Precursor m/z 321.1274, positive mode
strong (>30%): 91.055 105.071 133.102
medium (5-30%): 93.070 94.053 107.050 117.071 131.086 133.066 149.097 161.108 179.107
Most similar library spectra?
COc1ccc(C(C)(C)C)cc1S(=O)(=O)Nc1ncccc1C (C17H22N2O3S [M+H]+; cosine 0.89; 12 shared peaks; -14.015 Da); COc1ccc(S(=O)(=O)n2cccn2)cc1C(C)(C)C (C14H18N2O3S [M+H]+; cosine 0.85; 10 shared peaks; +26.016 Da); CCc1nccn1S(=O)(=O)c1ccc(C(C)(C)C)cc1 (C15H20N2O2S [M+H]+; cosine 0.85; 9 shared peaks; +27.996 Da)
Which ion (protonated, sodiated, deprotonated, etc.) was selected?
[M+H]+
Assigned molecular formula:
C16H20N2O3S
Peak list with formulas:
133.102 C10H13+, 131.086 C10H11+, 107.050 C7H7O+, 94.053 C5H6N2+, 91.055 C7H7+
What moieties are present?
methoxy, sulfonamide, benzene ring, pyridine
Molecule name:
5-tert-butyl-2-methoxy-N-(pyridin-2-yl)benzene-1-sulfonamide
Any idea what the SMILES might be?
COc1ccc(C(C)(C)C)cc1S(=O)(=O)Nc1ccccn1
MS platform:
Bruker timsTOF Pro 2
Energy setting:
40 eV
CCS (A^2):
177.2
